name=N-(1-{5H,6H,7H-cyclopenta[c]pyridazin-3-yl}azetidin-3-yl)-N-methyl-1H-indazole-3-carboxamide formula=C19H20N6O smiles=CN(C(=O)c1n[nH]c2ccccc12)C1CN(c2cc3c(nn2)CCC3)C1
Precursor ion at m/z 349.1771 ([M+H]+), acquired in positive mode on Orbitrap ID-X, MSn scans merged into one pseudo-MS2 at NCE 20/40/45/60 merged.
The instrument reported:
strong (>30%): 174.1026 [C10H12N3+]
medium (5-30%): 65.0385 92.0493 119.0602 [C7H7N2+] 205.1447 [C11H17N4+] 349.1765 [C19H21N6O+]
weak (<5%): 133.0759 [C8H9N2+] 145.0394 [C8H5N2O+] 146.0711 [C8H8N3+] 148.0867 [C8H10N3+] 160.0868 [C9H10N3+] 214.0977 [C12H12N3O+]
